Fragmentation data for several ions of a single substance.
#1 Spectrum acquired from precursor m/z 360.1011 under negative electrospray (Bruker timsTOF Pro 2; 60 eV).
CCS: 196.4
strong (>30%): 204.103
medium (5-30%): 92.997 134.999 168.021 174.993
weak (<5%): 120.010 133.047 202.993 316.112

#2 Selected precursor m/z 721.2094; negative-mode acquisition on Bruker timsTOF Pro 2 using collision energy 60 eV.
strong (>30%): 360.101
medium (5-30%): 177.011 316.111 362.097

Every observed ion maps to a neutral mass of 361.1084 from 360.1011 as [M-H]-; 361.1083 from 721.2094 as [2M-H]-.
Question: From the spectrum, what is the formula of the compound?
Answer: C19H20ClNO4
Question: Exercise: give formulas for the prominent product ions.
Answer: from the [M-H]- precursor, 316.112 C18H19ClNO2-, 204.103 C12H14NO2-, 202.993 C11H4ClO2-, 120.010 C6H2NO2-, 92.997 C5HO2-
Question: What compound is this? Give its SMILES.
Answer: O=C(O)CCC1CCCN(C(=O)c2ccc(-c3ccccc3Cl)o2)C1
Question: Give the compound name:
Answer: 3-{1-[5-(2-chlorophenyl)furan-2-carbonyl]piperidin-3-yl}propanoic acid
